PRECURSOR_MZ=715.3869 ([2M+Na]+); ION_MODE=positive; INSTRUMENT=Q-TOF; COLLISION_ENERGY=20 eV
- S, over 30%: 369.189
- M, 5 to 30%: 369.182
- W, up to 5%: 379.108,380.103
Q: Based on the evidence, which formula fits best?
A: C16H25F3N4O
Q: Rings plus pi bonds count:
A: 5
